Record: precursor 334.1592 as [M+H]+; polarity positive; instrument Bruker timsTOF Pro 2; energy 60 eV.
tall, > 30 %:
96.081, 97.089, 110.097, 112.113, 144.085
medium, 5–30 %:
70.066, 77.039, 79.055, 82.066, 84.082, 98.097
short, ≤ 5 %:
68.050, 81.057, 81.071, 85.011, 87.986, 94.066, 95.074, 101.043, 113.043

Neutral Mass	333.1511
Precursor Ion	C17H24N3O2S+
Fragments	144.085 C7H14NS+, 112.113 C7H14N+, 110.097 C7H12N+, 98.097 C6H12N+, 97.089 C6H11N+, 96.081 C6H10N+, 84.082 C5H10N+, 82.066 C5H8N+
Diagnostic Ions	84.082 = tetrahydropyridinium (piperidine type); 77.039 = phenyl
Formula	C17H23N3O2S
Rdbe	8
Groups	tertiary amine; thioether; benzene ring; piperidine
Smiles	Cc1cccc(OCc2nnc(SCC3CCCN(C)C3)o2)c1
